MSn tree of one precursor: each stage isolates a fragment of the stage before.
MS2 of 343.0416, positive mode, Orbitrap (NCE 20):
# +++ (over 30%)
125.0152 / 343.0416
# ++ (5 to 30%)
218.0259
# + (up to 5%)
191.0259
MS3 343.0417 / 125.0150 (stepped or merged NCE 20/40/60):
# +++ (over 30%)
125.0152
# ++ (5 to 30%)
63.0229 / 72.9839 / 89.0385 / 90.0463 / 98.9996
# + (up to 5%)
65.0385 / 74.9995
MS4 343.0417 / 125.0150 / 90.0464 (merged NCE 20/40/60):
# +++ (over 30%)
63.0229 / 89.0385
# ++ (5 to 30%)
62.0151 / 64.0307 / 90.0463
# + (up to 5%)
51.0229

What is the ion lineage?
C16H12ClN4OS+, minus C9H6N4OS gives C7H6Cl+, minus Cl gives C7H6+
Ionization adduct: [M+H]+. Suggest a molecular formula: C16H11ClN4OS. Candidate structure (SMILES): n1c(-c2ccco2)ccc2nnc(SCc3cccc(Cl)c3)n12.
